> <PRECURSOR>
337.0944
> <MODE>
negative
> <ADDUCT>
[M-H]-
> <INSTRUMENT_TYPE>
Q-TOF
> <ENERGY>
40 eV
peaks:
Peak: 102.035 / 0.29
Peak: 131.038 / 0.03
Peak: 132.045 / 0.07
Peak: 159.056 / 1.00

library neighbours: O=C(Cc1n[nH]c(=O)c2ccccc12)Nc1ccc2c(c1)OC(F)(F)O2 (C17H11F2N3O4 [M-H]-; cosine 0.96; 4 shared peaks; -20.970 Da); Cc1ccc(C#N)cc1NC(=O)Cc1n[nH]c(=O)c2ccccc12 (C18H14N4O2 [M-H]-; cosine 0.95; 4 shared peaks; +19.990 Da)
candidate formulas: C17H14N4O4 (+0.5 ppm), C11H21F3O6S (+1.7 ppm), C10H20F2O10 (-2.3 ppm), C10H16F6N4S (+5.0 ppm), C11H18F4O7 (+8.3 ppm); 84 CHNOPSFCl formulas within 10 ppm
formula: C17H14N4O4
precursor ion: C17H13N4O4-
smiles: Cc1c(NC(=O)Cc2n[nH]c(=O)c3ccccc23)cccc1[N+](=O)[O-]
